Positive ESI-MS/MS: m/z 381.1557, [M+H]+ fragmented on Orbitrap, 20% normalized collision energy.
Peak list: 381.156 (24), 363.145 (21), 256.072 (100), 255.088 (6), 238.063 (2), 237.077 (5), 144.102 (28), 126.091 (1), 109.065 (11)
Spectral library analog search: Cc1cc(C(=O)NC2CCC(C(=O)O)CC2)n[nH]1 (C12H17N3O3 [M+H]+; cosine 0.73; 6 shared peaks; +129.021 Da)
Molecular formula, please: C20H20N4O4
What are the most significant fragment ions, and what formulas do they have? 363.145 C20H19N4O3+; 255.088 C13H11N4O2+; 237.077 C13H9N4O+; 144.102 C7H14NO2+; 109.065 C7H9O+
Output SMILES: O=C(NC1CCCCC1C(=O)O)c1c[nH]n2c(=O)cc(-c3ccccc3)nc12
